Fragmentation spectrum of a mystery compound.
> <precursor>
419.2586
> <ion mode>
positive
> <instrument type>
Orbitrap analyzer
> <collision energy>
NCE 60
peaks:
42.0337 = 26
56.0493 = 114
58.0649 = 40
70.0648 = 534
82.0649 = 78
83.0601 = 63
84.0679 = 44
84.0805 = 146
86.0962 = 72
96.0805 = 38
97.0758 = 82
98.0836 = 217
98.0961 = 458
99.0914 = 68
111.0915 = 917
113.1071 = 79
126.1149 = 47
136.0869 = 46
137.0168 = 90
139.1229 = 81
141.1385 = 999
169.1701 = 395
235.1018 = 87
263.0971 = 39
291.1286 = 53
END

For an [M+H]+ ion, the uncharged species has mass 419.2586 - 1.0073 = 418.2513 Da.
Searched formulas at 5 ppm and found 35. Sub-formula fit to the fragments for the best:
C21H34N6OS -0.4 ppm, 99%
C22H40Cl2N2O -1.1 ppm, 97%
C18H35FN6O2S -3.1 ppm, 100%
C19H39N4O2PS -4.3 ppm, 98%
Fragment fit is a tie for C21H34N6OS and C18H35FN6O2S. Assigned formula C21H34N6OS (-0.4 ppm, RDBE 8).
Proposed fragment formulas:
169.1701 C10H21N2+, loss of C11H14N4OS
141.1385 C8H17N2+, loss of C13H18N4OS
137.0168 C6H5N2S+, loss of C15H30N4O
111.0915 C6H11N2+, loss of C15H24N4OS
98.0961 C6H12N+, loss of C15H23N5OS
98.0836 C5H10N2+, loss of C16H25N4OS
84.0805 C5H10N+, loss of C16H25N5OS
70.0648 C4H8N+, loss of C17H27N5OS
56.0493 C3H6N+, loss of C18H29N5OS
Pretty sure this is CC(C)N1CCN(CCCN2CCN(Cc3nc(-c4cccs4)no3)CC2)CC1 - formula checks out as C21H34N6OS.
